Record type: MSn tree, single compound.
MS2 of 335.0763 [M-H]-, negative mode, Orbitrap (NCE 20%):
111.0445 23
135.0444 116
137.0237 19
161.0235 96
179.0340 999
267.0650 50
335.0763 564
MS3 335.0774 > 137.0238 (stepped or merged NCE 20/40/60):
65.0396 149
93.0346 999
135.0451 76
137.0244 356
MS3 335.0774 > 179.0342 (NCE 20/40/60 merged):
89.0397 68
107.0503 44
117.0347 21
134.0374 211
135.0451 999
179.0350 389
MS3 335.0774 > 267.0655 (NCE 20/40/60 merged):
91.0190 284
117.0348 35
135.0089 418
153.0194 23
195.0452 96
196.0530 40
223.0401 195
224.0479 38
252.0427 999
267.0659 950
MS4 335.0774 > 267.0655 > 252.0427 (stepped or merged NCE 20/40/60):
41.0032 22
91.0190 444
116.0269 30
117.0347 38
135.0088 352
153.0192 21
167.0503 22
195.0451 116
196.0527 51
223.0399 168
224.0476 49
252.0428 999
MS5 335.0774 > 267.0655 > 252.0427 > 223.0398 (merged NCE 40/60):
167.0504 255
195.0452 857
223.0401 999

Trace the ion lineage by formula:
C16H15O8- -(C9H10O5)-> C7H5O3-
C16H15O8- -(C7H8O4)-> C9H7O4-
C16H15O8- -(H4O4)-> C16H11O4- -(CH3)-> C15H8O4- -(CHO)-> C14H7O3-
MolecularFormula: C16H16O8
State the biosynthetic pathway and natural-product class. Shikimates and Phenylpropanoids > Phenylpropanoids (C6-C3)
Please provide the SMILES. O=C(C=Cc1ccc(O)c(O)c1)OC1CC(C(=O)O)=CC(O)C1O
Which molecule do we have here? 5-O-Caffeoylshikimic acid
Reported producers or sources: Sarcandra glabra, Pteridium aquilinum, Equisetum bogotense, among others
